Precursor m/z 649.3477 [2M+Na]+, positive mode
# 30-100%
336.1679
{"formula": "C18H23N3O2", "precursor_ion": "C36H46N6NaO4+", "rdbe": "9", "instrument": "Bruker timsTOF Pro 2", "collision_energy": "20/40/60 eV combined", "ccs": "263.3"}
